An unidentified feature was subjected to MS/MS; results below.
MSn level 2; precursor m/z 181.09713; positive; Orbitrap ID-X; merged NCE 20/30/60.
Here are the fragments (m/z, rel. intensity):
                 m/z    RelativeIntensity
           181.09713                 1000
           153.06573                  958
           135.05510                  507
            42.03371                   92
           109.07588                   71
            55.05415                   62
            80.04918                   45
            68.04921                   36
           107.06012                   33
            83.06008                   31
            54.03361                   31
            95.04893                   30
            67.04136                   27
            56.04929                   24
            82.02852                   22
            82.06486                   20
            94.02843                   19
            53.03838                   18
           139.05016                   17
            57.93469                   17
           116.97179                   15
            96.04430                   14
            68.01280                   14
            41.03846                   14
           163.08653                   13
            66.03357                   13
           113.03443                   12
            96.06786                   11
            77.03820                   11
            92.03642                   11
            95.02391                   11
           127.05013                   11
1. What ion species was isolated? [M+H]+
2. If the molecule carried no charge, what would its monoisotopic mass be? 180.0899
3. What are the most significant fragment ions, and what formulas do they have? 153.06573 C7H9N2O2+; 135.05510 C7H7N2O+; 109.07588 C6H9N2+; 107.06012 C6H7N2+; 83.06008 C4H7N2+; 55.05415 C4H7+
4. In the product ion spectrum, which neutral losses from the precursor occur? C2H4 (ethylene) to 153.06573, C3H6O2 (C3H6O2 (methyl acetate or propionic acid)) to 107.06012
5. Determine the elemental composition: C9H12N2O2
6. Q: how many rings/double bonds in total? 5
7. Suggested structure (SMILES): Cn1cc(C(=O)O)c(C2CCC2)n1
